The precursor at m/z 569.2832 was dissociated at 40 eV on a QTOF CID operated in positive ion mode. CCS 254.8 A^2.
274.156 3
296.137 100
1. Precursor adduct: [2M+Na]+
2. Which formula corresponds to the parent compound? C15H19N3O2
3. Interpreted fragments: 296.137 C15H19N3NaO2+
